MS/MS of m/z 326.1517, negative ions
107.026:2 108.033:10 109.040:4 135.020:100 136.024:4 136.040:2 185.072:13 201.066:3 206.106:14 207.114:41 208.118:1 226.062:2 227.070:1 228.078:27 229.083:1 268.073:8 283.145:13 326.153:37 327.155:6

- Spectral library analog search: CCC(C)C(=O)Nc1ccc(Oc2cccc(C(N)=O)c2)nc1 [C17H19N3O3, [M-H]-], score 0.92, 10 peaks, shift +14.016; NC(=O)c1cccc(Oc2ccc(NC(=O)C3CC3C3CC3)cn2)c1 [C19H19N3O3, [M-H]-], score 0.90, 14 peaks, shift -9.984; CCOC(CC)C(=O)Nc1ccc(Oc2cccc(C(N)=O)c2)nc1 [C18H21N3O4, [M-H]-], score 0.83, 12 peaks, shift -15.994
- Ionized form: [M-H]-
- Which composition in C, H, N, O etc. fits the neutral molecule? C18H21N3O3
- MS2 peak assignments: 228.078 C12H10N3O2-, 207.114 C11H15N2O2-, 135.020 C6H3N2O2-
- Enter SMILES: CC(C)(C)CC(=O)Nc1ccc(Oc2cccc(C(N)=O)c2)nc1
- Instrument: Bruker timsTOF Pro 2
- CE: 40 eV
- Collision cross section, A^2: 185.7
